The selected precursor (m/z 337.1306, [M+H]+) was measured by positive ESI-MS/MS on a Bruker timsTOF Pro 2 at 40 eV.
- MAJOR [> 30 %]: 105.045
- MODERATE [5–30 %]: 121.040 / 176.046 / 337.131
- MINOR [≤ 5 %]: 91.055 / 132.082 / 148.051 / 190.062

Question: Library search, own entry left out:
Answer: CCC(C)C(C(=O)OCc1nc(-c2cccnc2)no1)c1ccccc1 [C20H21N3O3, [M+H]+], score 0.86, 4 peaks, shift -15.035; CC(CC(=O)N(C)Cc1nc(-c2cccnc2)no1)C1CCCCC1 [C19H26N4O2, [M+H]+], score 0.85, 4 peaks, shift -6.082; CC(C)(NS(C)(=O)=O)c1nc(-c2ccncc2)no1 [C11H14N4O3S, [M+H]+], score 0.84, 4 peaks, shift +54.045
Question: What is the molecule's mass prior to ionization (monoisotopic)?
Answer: 336.1222
Question: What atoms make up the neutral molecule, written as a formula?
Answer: C18H16N4O3
Question: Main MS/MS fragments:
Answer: 190.062 C9H8N3O2+, 176.046 C8H6N3O2+, 132.082 C9H10N+, 91.055 C7H7+
Question: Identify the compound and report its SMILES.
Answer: CN1C(=O)COC(c2nc(-c3ccncc3)no2)C1c1ccccc1
